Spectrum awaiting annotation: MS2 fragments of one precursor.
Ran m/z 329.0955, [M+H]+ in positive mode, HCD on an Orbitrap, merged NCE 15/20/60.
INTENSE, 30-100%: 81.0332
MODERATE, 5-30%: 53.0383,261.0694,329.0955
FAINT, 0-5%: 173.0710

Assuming [M+H]+, subtracting the adduct gives 329.0955 - 1.0073 = 328.0882 Da for the neutral.
How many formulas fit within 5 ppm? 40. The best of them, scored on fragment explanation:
C17H16N2O3S +0.2 ppm, 100%
C15H10F2N6O -0.6 ppm, 100%
C10H16N8OS2 -1.9 ppm, 100%
Candidates C17H16N2O3S and C15H10F2N6O explain the spectrum equally; C17H16N2O3S is correct (+0.2 ppm, RDBE 11).
Annotated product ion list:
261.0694 C13H13N2O2S+, loss of C4H4O
173.0710 C10H9N2O+, loss of C7H8O2S
81.0332 C5H5O+, loss of C12H12N2O2S
53.0383 C4H5+, loss of C13H12N2O3S
Annotation: Cc1ccc(S(=O)(=O)N(Cc2ccco2)c2ccccn2)cc1, C17H16N2O3S
